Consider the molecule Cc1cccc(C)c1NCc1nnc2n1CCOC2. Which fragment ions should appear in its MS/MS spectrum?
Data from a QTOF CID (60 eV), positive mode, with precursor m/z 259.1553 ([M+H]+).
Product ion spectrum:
peak_mz,RelativeIntensity,Ion
134.097,49,C9H12N+
126.067,47,C5H8N3O+
105.070,99,C8H9+
103.055,42,C8H7+
91.055,13,C7H7+
82.040,100,C3H4N3+
79.055,60,
77.039,70,C6H5+
Ion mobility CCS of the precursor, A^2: 159.4
